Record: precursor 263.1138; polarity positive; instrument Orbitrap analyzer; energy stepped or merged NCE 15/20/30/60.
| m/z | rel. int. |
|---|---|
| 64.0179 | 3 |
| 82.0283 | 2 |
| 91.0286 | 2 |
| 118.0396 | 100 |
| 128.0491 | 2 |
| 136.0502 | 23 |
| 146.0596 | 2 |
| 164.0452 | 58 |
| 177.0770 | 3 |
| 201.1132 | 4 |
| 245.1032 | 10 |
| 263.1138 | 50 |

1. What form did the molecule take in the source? [M+H]+
2. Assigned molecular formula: C12H14N4O3
3. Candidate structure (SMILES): CN(CCCC(=O)O)C(=O)c1ncnc2[nH]ccc12
